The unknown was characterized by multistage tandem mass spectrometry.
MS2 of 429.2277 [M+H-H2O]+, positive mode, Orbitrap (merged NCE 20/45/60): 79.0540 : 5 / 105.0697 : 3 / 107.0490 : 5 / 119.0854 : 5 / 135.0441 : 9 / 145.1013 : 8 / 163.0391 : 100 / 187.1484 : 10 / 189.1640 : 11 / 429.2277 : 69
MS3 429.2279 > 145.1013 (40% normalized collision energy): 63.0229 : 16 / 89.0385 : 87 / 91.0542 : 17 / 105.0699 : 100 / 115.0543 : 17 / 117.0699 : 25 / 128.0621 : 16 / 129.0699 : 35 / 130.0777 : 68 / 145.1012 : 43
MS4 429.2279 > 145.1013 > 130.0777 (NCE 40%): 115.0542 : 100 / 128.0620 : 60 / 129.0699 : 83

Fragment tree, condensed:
C25H33O6+ -(C14H20O6)-> C11H13+ -(CH3)-> C10H10+
1. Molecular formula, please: C25H34O7
2. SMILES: CC(=O)OC1C(O)CC2(C)C(CCC(C)C23Cc2c(O)cc(CO)c(C=O)c2O3)C1(C)C
3. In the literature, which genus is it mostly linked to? Stachybotrys
